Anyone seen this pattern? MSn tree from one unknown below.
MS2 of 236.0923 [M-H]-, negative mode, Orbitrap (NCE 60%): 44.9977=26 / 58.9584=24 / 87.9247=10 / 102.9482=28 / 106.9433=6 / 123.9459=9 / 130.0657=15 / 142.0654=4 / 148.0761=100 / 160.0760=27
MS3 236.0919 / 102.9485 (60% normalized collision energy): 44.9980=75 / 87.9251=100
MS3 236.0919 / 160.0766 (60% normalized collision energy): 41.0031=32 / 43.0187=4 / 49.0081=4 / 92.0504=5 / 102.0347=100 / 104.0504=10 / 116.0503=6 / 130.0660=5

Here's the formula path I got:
C12H14NO4-, minus C2H4O3 gives C10H10NO-
Q: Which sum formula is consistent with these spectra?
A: C12H15NO4
Q: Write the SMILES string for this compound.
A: COC1(c2ccc(C(=O)O)cn2)CCOCC1
